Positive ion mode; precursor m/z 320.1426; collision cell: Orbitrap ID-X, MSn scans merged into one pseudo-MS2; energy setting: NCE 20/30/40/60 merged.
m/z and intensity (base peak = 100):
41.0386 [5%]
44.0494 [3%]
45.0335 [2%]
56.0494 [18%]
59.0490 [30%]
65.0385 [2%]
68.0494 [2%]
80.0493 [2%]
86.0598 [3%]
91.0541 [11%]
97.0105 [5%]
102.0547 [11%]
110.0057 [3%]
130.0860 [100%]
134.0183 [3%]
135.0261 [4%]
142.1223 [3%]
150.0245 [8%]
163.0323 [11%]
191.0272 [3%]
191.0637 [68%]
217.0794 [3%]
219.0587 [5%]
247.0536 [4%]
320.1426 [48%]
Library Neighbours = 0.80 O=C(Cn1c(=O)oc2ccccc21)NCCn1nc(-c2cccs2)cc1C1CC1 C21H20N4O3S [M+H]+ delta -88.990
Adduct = [M+H]+
Formula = C16H21N3O2S
Rdbe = 8
Smiles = C(CNC(=O)COCC)n1nc(-c2cccs2)cc1C1CC1
